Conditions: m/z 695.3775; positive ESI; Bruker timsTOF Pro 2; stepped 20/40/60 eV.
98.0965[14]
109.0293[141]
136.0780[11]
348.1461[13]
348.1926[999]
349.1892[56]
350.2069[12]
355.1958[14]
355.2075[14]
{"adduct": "[2M+H]+", "formula": "C18H25N3O4", "fragments": "348.1926 C18H26N3O4+; 109.0293 C6H5O2+", "groups": "amide; lactam; pyrrolidine; furan", "name": "N-[4,4-dimethyl-1-(4-methylfuran-3-carbonyl)pyrrolidin-3-yl]-3-methyl-5-oxopyrrolidine-3-carboxamide", "smiles": "Cc1cocc1C(=O)N1CC(NC(=O)C2(C)CNC(=O)C2)C(C)(C)C1"}
